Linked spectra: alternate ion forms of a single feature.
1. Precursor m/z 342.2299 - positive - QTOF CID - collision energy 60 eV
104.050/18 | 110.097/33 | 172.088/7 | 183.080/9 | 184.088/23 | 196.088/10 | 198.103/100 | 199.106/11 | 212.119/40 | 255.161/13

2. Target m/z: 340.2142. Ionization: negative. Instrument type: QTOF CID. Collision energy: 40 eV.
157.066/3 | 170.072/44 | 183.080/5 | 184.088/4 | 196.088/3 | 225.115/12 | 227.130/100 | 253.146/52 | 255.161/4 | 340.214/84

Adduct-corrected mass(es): 341.2226 from 342.2299 as [M+H]+, 341.2215 from 340.2142 as [M-H]-.
Formula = C19H27N5O
Fragments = from the [M-H]- precursor, 255.161 C15H19N4-, 253.146 C15H17N4-, 227.130 C13H15N4-, 225.115 C13H13N4-, 170.072 C10H8N3-
Smiles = c1cccc(-c2n[nH]c(C3CCN(C(C)C(=O)NC(C)C)CC3)n2)c1
